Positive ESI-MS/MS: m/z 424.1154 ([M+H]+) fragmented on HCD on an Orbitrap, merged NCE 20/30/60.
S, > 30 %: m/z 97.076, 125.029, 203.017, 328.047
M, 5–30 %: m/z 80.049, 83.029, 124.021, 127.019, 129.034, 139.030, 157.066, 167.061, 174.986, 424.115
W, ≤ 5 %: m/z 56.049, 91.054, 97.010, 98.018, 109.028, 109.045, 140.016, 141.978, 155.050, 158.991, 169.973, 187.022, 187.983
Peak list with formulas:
328.047 C14H15FNO3S2+; 203.017 C8H8FO3S+; 174.986 C6H4FO3S+; 125.029 C6H7NS+; 97.076 C5H9N2+
Structurally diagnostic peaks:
109.045 = fluorobenzyl
Formula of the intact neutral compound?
C19H22FN3O3S2
Predicted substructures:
sulfonamide; benzene ring; thiophene; pyrazole; aryl fluoride
Elucidated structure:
CCOc1ccc(S(=O)(=O)NCC(c2ccsc2)n2nc(C)cc2C)cc1F
